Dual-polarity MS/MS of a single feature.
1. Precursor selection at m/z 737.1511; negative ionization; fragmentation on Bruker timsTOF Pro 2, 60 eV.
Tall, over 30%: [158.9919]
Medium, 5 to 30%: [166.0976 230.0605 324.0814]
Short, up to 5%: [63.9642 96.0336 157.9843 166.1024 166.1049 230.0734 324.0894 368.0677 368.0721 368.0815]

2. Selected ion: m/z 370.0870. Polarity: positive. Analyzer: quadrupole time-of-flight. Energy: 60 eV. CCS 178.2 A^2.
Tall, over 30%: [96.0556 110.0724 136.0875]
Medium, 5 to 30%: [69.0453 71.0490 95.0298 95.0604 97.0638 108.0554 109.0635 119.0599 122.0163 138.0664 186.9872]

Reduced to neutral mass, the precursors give 369.0792 from 737.1511 as [2M-H]-, 369.0797 from 370.0870 as [M+H]+.
Formula: C15H16FN3O5S
Fragments: from the [M+H]+ precursor, 186.9872 C7H4FO3S+; 119.0599 C7H7N2+; 96.0556 C4H6N3+; 95.0604 C5H7N2+; 71.0490 C4H7O+
Smiles: Cc1c(NS(=O)(=O)c2cc(F)cc(C(=O)O)c2)cnn1C1CCOC1
